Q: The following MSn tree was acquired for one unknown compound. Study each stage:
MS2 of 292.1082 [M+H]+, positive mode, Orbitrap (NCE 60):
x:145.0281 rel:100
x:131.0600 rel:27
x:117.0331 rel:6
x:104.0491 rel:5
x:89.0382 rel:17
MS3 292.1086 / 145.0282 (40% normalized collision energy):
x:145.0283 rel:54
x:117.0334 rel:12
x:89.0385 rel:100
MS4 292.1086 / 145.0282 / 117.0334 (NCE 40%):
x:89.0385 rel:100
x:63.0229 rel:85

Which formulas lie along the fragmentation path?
C17H14N3O2+, minus C8H9N3 gives C9H5O2+, minus CO gives C8H5O+
Q: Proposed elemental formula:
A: C17H13N3O2
Q: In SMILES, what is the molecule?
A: O=C(NCc1nc2ccccc2[nH]1)c1coc2ccccc12
